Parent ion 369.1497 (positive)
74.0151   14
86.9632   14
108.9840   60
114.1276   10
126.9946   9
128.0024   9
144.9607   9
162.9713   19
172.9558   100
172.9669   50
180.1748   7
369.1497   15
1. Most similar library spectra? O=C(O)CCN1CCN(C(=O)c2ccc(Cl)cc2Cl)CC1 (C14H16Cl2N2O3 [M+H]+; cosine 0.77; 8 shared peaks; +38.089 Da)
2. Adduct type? [M+H]+
3. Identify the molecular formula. C19H26Cl2N2O
4. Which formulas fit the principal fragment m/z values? 172.9558 C7H3Cl2O+, 108.9840 C6H2Cl+, 74.0151 C6H2+
5. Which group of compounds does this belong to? Benzene and substituted derivatives / Benzoic acids and derivatives
6. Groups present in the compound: amide, tertiary amine, benzene ring, piperidine, pyrrolidine, aryl chloride
7. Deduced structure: CC(C)(C)CCN1CC2C(CNC(=O)c3cc(Cl)cc(Cl)c3)C2C1
8. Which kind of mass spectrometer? Orbitrap ID-X, MSn scans merged into one pseudo-MS2
9. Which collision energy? stepped or merged NCE 20/40/45/60
